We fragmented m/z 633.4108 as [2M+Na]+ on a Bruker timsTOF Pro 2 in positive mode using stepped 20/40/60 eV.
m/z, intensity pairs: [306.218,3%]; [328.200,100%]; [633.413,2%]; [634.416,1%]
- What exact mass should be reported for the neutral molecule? 305.2103
- What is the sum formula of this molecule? C17H27N3O2
